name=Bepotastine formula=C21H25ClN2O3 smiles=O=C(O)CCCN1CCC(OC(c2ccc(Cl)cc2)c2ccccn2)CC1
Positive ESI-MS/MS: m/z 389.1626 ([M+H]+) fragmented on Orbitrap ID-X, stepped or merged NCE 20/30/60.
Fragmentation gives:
43.0179 3 C2H3O+
84.0807 4 C5H10N+
87.0440 12 C4H7O2+
124.1121 5 C8H14N+
167.0729 100 C12H9N+
170.1177 33 C9H16NO2+
186.1126 4 C9H16NO3+
202.0418 99 C12H9ClN+
389.1626 11 C21H26ClN2O3+
